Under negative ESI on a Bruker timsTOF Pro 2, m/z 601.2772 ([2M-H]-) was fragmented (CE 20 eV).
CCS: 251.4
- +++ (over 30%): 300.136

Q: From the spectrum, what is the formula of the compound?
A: C16H19N3O3
